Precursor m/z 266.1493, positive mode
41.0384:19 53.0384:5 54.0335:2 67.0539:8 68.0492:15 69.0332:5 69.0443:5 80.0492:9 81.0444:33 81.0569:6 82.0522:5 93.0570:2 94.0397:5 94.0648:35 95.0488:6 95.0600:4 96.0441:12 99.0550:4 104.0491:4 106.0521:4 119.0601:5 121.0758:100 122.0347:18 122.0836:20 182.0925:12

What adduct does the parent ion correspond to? [M+H]+. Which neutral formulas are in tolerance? C7H20N7O2P (+1.6 ppm), C13H19N3O3 (-2.3 ppm), C13H22ClF2N (+4.3 ppm); 5 CHNOPSFCl formulas within 5 ppm. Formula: C13H19N3O3. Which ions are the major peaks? 182.0925 C8H12N3O2+, 122.0836 C7H10N2+, 122.0347 C5H4N3O+, 121.0758 C7H9N2+, 94.0648 C6H8N+, 81.0444 C4H5N2+, 68.0492 C4H6N+, 41.0384 C3H5+. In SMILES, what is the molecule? n12nccc1C(C(=O)NOC1CCCCO1)CCC2. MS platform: Orbitrap ID-X. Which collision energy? 60% (normalized).
